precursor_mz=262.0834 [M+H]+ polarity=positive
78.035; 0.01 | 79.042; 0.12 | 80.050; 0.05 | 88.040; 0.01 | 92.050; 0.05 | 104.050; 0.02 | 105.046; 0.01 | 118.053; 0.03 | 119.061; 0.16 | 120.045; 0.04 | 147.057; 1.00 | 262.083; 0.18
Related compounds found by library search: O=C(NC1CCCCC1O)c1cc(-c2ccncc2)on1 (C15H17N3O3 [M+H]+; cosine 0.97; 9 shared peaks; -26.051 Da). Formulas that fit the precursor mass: C7H14F3N3O2S (+0.9 ppm), C8H18F2NO2PS (-1.0 ppm), C10H16NO5P (-1.9 ppm), C12H11N3O4 (+4.5 ppm), C9H15N3O4S (-8.4 ppm); 27 CHNOPSFCl formulas within 10 ppm. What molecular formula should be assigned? C12H11N3O4. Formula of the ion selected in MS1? C12H12N3O4+. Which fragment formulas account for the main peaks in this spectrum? 147.057 C8H7N2O+; 119.061 C7H7N2+; 79.042 C5H5N+. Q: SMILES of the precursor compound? CN(CC(=O)O)C(=O)c1cc(-c2ccncc2)on1. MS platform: Bruker timsTOF Pro 2. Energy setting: stepped 20/40/60 eV.
